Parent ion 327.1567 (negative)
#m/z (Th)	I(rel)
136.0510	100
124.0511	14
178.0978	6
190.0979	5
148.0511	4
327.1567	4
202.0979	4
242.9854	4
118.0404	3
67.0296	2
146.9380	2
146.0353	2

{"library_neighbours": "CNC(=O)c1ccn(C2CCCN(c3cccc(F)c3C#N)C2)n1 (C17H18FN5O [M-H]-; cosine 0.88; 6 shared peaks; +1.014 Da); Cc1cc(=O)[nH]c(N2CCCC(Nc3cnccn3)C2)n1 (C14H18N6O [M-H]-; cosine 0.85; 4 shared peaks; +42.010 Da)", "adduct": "[M-H]-", "neutral_mass": "328.1648", "formula": "C16H20N6O2", "fragments": "202.0979 C11H12N3O-; 190.0979 C10H12N3O-; 178.0978 C9H12N3O-; 148.0511 C7H6N3O-; 136.0510 C6H6N3O-; 124.0511 C5H6N3O-", "smiles": "CNC(=O)c1ccn(C2CCCN(c3ccncc3C(N)=O)C2)n1", "instrument": "Orbitrap ID-X", "collision_energy": "20% (normalized)"}
